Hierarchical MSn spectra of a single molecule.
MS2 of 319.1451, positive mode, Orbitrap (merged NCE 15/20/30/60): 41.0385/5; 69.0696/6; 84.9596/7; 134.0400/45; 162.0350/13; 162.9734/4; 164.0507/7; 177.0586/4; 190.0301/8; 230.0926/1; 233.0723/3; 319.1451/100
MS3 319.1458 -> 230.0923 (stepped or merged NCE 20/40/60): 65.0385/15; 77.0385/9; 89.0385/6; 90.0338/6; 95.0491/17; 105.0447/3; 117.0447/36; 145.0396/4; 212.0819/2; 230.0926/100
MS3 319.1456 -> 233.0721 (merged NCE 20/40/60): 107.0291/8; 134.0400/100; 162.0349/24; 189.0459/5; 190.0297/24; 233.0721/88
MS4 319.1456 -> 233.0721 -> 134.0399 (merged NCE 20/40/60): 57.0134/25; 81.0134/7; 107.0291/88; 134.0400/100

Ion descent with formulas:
C17H20FN2O3+ -(C5H10O)-> C12H10FN2O2+ -(C4H5NO2)-> C8H5FN+
- What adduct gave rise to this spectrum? [M+H]+
- What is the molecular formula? C17H19FN2O3
- Any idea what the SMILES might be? CCC1(C)COCCN1C(=O)c1cc(=O)[nH]c2ccc(F)cc12
